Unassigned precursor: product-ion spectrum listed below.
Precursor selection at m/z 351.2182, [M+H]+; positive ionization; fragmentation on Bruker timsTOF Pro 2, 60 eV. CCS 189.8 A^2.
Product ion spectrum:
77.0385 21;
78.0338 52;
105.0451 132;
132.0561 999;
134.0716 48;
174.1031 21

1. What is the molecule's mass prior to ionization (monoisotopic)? 350.2107
2. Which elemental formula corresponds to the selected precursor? C21H27N4O+
3. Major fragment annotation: 134.0716 C7H8N3+, 132.0561 C7H6N3+, 78.0338 C5H4N+
4. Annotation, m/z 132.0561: C7H6N3+
5. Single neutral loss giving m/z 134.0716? C14H19NO
6. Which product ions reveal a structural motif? 77.0385 = phenyl
7. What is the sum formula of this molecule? C21H26N4O
8. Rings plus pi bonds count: 11
9. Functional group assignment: secondary amine, benzene ring, pyridine, pyrazole
10. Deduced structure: C1CC(CNCc2cnc3c(cnn3C(C)C)c2)C(c2ccccc2)O1
